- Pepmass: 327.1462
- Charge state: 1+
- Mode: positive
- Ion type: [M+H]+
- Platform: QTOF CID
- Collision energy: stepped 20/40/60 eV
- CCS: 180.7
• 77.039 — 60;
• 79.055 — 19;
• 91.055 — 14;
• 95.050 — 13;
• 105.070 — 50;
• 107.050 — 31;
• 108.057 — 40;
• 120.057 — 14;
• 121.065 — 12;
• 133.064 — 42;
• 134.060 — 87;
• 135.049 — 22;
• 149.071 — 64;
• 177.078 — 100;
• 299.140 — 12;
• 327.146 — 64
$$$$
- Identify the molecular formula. C17H18N4O3
- Assigned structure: COc1cccc(-c2nnn(CC(O)COc3ccccc3)n2)c1
